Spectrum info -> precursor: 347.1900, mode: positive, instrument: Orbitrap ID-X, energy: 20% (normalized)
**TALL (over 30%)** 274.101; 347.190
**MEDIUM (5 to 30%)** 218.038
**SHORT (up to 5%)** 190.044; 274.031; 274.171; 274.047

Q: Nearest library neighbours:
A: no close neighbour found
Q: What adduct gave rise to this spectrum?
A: [M+H]+
Q: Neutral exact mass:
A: 346.1827
Q: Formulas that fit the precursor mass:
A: C18H26N4OS (0.0 ppm), C17H28ClFN2O2 (+1.1 ppm), C14H29ClF2N2O3 (-2.2 ppm); 22 CHNOPSFCl formulas within 5 ppm
Q: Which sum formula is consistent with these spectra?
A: C18H26N4OS
Q: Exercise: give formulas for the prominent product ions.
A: 274.101 C14H16N3OS+, 218.038 C10H8N3OS+
Q: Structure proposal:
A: c1cccc2nc(SCC(=O)NC(C)CC)nc(NCCCC)c12
